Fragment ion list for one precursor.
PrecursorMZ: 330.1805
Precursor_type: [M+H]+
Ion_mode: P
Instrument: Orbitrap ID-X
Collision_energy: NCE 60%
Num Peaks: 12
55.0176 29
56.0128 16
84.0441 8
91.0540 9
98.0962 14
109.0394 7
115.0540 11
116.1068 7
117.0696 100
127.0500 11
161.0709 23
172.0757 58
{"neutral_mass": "329.1739", "precursor_ion": "C18H24N3O3+", "fragments": "172.0757 C11H10NO+, 127.0500 C5H7N2O2+, 98.0962 C6H12N+, 56.0128 C2H2NO+, 55.0176 C3H3O+", "formula": "C18H23N3O3", "groups": "urea, benzene ring, morpholine", "smiles": "CC1CN(C(=O)NC(C)c2ncc(-c3ccccc3)o2)CC(C)O1"}
